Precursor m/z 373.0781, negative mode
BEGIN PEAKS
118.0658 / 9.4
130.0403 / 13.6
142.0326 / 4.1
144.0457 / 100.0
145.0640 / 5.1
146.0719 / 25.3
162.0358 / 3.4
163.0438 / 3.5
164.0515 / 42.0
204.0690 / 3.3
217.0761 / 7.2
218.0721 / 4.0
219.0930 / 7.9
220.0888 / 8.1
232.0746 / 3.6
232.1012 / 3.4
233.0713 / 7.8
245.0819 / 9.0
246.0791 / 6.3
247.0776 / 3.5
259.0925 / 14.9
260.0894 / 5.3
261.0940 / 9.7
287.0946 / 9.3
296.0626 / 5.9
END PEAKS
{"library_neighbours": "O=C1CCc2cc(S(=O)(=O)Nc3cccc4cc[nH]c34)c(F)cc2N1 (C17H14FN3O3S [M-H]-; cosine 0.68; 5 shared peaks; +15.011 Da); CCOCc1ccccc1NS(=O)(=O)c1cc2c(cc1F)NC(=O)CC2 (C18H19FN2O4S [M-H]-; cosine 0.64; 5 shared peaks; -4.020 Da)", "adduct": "[M-H]-", "formula": "C17H15FN4O3S", "smiles": "Cc1cc2cn[nH]c2cc1NS(=O)(=O)c1cc2c(cc1F)NC(=O)CC2", "instrument": "Bruker timsTOF Pro 2", "collision_energy": "60 eV", "ccs": "185.7"}
